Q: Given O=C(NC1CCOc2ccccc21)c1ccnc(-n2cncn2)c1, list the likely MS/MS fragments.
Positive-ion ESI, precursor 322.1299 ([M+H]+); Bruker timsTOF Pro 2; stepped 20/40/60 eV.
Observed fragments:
strong (>30%): 121.040 163.062 322.131
medium (5-30%): 78.035 190.073 295.119
weak (<5%): 93.045 105.070 118.040 133.065 146.035
CCS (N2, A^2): 188.5
